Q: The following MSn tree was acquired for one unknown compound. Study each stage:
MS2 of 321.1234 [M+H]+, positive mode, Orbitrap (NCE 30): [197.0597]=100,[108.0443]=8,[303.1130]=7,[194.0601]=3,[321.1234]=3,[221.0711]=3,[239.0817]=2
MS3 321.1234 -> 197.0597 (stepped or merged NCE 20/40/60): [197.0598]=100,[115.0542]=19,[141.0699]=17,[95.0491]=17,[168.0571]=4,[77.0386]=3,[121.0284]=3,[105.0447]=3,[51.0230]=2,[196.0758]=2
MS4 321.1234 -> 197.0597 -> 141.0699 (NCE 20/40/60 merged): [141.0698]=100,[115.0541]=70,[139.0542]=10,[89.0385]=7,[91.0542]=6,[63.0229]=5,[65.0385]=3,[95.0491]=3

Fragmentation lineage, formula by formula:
C19H17N2O3+ -(C6H8N2O)-> C13H9O2+ -(C2O2)-> C11H9+
Formula	C19H16N2O3
Class	Benzene and substituted derivatives / Diphenylethers
Smiles	c1(Oc2ccccc2C(=O)NN=Cc2ccc(C)o2)ccccc1
